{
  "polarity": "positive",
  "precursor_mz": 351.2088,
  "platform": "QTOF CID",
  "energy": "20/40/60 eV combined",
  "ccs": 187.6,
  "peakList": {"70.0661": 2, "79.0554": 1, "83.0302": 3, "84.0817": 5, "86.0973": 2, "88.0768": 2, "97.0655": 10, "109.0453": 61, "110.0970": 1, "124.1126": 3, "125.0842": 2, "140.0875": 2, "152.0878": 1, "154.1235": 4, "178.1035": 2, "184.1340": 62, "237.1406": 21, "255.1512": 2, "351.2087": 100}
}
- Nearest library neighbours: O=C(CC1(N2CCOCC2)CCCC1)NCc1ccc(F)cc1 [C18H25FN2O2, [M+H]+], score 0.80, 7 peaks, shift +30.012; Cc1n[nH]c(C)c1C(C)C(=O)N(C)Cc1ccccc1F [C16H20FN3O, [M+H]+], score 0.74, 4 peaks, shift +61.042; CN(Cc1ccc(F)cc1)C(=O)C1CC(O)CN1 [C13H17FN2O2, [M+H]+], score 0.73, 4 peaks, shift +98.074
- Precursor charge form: [M+H]+
- Monoisotopic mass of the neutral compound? 350.2006
- Formulas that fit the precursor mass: C16H28F2N2O4 (-0.5 ppm), C21H31ClO2 (+0.8 ppm), C19H27FN2O3 (+2.7 ppm); 34 CHNOPSFCl formulas within 10 ppm
- Formula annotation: C19H27FN2O3
- Fragment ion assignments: 237.1406 C13H18FN2O+, 184.1340 C10H18NO2+, 154.1235 C9H16NO+, 109.0453 C7H6F+, 97.0655 C6H9O+, 84.0817 C5H10N+
- Diagnostic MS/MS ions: 109.0453 = fluorobenzyl
- Report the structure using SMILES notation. CC1CN(CC(=O)N(C)Cc2ccc(F)cc2)CC2(CCOCC2)O1
